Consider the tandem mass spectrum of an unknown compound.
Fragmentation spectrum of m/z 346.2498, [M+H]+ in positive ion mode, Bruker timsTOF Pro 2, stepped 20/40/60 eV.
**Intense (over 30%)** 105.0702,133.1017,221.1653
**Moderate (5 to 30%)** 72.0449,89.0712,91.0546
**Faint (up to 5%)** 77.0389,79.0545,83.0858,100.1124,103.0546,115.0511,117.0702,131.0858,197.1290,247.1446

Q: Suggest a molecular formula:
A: C20H31N3O2
Q: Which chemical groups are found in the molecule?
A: amide; urea; benzene ring
Q: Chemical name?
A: 3-[(cyclohexylcarbamoyl)amino]-N-[1-(4-ethylphenyl)ethyl]propanamide
Q: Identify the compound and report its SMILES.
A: C(CC(=O)NC(C)c1ccc(CC)cc1)NC(=O)NC1CCCCC1
